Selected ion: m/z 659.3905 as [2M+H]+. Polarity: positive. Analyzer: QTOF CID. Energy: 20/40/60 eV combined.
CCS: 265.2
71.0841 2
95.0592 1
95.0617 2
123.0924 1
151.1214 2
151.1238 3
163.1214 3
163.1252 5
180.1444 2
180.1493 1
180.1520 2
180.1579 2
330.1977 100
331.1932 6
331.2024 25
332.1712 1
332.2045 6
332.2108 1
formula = C19H24FN3O
fragments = 330.1977 C19H25FN3O+, 163.1214 C10H15N2+
smiles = Cc1ccc(F)c(CC(=O)N2CC(c3cnn(C)c3)C(C)(C)C2)c1
